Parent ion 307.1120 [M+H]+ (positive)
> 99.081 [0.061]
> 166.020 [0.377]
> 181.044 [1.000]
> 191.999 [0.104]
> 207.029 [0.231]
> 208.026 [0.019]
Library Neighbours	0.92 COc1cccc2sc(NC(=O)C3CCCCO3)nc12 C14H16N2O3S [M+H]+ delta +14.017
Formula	C15H18N2O3S
Fragments	191.999 C8H4N2O2S+, 181.044 C8H9N2OS+, 166.020 C7H6N2OS+
Rdbe	8
Smiles	COc1cccc2sc(NC(=O)C3CCCOC3C)nc12
Name	N-(4-methoxy-1,3-benzothiazol-2-yl)-2-methyloxane-3-carboxamide
Instrument	Bruker timsTOF Pro 2
Collision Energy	40 eV
Ccs	170.3
